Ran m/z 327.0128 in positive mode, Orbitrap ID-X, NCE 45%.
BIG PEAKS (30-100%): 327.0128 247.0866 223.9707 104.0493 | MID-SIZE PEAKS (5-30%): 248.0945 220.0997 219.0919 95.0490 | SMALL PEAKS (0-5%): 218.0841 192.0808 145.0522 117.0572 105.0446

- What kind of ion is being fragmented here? [M+H]+
- What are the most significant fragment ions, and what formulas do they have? 248.0945 C16H12N2O+, 247.0866 C16H11N2O+, 220.0997 C15H12N2+, 219.0919 C15H11N2+, 218.0841 C15H10N2+
- Which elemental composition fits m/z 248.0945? C16H12N2O+
- Elemental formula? C16H11BrN2O
- Annotated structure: O=c1c(Br)cc(-c2ccccn2)cn1-c1ccccc1
